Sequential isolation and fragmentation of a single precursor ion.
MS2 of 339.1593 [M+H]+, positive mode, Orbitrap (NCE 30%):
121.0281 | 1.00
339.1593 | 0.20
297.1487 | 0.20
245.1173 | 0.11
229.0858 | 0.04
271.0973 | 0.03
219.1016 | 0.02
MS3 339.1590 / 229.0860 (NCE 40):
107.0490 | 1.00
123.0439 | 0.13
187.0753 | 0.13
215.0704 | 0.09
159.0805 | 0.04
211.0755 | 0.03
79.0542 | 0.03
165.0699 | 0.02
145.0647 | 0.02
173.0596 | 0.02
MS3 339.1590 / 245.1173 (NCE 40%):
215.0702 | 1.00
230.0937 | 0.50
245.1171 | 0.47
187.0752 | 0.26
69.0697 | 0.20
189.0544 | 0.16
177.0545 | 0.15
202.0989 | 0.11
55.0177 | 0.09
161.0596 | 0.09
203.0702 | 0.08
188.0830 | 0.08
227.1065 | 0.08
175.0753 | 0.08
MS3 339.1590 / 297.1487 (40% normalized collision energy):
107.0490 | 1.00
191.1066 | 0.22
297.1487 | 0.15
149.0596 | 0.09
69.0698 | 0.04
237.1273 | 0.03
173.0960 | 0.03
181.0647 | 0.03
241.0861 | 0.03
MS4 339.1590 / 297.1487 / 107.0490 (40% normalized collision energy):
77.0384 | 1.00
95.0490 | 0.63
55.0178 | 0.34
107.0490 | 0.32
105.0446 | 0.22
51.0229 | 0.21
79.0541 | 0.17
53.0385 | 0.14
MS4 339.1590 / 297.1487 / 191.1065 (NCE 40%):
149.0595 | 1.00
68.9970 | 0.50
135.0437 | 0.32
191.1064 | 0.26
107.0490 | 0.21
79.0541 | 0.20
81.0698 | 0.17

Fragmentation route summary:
C21H23O4+, minus C7H10O gives C14H13O3+
C21H23O4+, minus C6H6O gives C15H17O3+
C21H23O4+, minus C2H2O gives C19H21O3+, minus C12H14O2 gives C7H7O+
C21H23O4+, minus C2H2O gives C19H21O3+, minus C7H6O gives C12H15O2+
FORMULA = C21H22O4
SMILES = C=C(C)C(C)c1cc(C=CC(=O)c2ccc(O)cc2)c(OC)cc1O
NAME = Licochalcone E
MAIN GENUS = Glycyrrhiza
